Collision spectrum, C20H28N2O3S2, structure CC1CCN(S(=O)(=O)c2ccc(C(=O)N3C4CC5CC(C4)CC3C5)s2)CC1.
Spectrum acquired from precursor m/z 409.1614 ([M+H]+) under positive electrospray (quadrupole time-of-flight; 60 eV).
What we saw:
# abundant, > 30 %
77.039 / 79.054 / 93.070 / 98.097 / 110.990 / 121.102 / 208.080
# less abundant, 5–30 %
91.054 / 190.123 / 272.041 / 289.068 / 409.161
Ion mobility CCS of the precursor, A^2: 202.5
